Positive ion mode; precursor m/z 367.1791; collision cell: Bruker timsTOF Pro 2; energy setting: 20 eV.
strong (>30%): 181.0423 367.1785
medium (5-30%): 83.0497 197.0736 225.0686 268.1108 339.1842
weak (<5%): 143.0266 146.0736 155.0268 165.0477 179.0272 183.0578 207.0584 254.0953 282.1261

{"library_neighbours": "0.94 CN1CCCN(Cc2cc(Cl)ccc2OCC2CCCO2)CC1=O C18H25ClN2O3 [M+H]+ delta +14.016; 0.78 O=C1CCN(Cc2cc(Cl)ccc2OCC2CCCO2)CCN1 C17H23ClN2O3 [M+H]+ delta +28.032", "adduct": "[M+H]+", "neutral_mass": "366.1710", "candidate_formulas": "C11H27N8O2PS (+0.8 ppm), C19H27ClN2O3 (+2.2 ppm), C17H23F5N2O (-3.4 ppm), C13H22N10OS (+5.3 ppm), C16H31ClN2O3S (-7.0 ppm); 65 CHNOPSFCl formulas within 10 ppm", "formula": "C19H27ClN2O3", "smiles": "CCN1CCCN(Cc2cc(Cl)ccc2OCC2CCCO2)CC1=O"}
